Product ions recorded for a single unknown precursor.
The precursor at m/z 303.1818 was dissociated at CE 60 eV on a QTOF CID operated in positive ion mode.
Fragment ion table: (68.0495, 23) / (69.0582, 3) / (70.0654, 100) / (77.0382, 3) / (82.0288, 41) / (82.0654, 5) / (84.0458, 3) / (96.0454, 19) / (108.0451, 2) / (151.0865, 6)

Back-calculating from [M+H]+, 303.1818 - 1.0073 yields a neutral mass of 302.1745 Da.
Elemental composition C16H22N4O2 (+0.8 ppm, RDBE 8), picked from 17 formulas within 10 ppm.
Consistent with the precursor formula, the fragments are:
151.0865 C8H11N2O+, loss of C8H12N2O
96.0454 C5H6NO+, loss of C11H17N3O
82.0654 C5H8N+, loss of C11H15N3O2
82.0288 C4H4NO+, loss of C12H19N3O
77.0382 C6H5+, loss of C10H18N4O2
70.0654 C4H8N+, loss of C12H15N3O2; pyrrolinium (proline/pyrrolidine immonium)
68.0495 C4H6N+, loss of C12H17N3O2
All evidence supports C16H22N4O2 with the connectivity CN(C)Cc1cc(OC2CCN(Cc3cocn3)C2)ccn1.
Stereochemistry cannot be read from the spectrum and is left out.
